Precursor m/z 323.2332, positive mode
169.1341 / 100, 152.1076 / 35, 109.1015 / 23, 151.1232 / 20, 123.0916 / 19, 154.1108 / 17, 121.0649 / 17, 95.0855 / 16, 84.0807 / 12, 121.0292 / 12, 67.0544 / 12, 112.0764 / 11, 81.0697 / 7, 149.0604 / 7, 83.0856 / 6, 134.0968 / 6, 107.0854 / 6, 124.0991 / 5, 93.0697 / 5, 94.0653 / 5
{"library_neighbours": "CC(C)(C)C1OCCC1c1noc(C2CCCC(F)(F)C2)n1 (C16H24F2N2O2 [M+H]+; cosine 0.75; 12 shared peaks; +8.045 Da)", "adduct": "[M+H]+", "neutral_mass": "322.2256", "candidate_formulas": "C18H30N2O3 (+0.9 ppm), C16H32F2N2S (+1.5 ppm), C12H31N6O2P (+4.1 ppm), C18H33ClF2 (+6.3 ppm), C14H26N8O (+9.2 ppm); 15 CHNOPSFCl formulas within 10 ppm", "formula": "C18H30N2O3", "fragments": "169.1341 C9H17N2O+; 151.1232 C9H15N2+; 109.1015 C8H13+", "smiles": "CCC1CC(Cc2nc(C3CCOC3C(C)(C)C)no2)CCO1", "instrument": "Bruker timsTOF Pro 2", "collision_energy": "40 eV", "ccs": "180.6"}
